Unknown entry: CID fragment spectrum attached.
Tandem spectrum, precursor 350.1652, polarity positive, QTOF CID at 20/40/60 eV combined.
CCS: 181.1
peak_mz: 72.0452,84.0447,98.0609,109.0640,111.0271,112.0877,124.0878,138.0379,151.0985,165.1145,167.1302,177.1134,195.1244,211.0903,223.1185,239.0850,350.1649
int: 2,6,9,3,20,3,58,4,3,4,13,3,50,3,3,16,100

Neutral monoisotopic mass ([M+H]+): 350.1652 - 1.0073 = 349.1579 Da
Elemental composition C16H23N5O2S (+1.9 ppm, RDBE 8), picked from 53 formulas within 10 ppm.
Subformula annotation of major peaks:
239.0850 C11H15N2O2S+, loss of C5H9N3
195.1244 C9H15N4O+, loss of C7H9NOS
167.1302 C8H15N4+, loss of C8H9NO2S
124.0878 C6H10N3+, loss of C10H14N2O2S
111.0271 C6H7S+, loss of C10H17N5O2
98.0609 C5H8NO+, loss of C11H16N4OS
84.0447 C4H6NO+, loss of C12H18N4OS
Each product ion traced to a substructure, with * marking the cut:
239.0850 *CN(CCO*)CC(=O)NCCc1ccsc1
195.1244 *CN1CCOC(c2nc(CC)n[nH]2)C1
124.0878 *CC(*)c1nc(CC)n[nH]1
111.0271 *CCc1ccsc1
We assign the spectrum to 2-[2-(3-ethyl-1H-1,2,4-triazol-5-yl)morpholin-4-yl]-N-[2-(thiophen-3-yl)ethyl]acetamide, formula C16H23N5O2S, SMILES CCc1n[nH]c(C2CN(CC(=O)NCCc3ccsc3)CCO2)n1.
